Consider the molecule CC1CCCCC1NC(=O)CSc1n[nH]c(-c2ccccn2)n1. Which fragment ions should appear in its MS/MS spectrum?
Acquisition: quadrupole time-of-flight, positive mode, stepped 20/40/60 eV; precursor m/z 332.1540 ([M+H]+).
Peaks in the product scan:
| mass/charge | Abund |
| ----- | ----- |
| 78.034 | 129 |
| 92.049 | 35 |
| 97.102 | 135 |
| 105.045 | 517 |
| 122.005 | 51 |
| 132.056 | 241 |
| 163.032 | 84 |
| 191.039 | 679 |
| 193.033 | 40 |
| 218.048 | 93 |
| 219.034 | 904 |
| 220.029 | 27 |
| 221.029 | 62 |
| 236.061 | 185 |
| 332.154 | 999 |
CCS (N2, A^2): 186.1
